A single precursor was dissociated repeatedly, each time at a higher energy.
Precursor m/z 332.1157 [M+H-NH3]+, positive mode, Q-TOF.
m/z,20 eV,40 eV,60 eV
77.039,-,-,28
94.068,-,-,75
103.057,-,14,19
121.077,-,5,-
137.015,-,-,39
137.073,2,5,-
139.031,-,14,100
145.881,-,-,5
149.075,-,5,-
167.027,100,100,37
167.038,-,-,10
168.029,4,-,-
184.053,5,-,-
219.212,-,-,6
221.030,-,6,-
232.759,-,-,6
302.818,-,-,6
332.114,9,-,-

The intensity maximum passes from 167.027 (C9H8ClO+) at low energy to 139.031 (C8H8Cl+) at high energy.
1. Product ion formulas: 167.027 C9H8ClO+; 139.031 C8H8Cl+; 137.015 C8H6Cl+; 77.039 C6H5+
2. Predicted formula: C17H21ClN4O2
3. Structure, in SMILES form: Cc1cc(Cl)c(C(=O)NCC(Cc2cnn(C)c2)C(N)=O)cc1C
4. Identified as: 3-[(2-chloro-4,5-dimethylphenyl)formamido]-2-[(1-methyl-1H-pyrazol-4-yl)methyl]propanamide
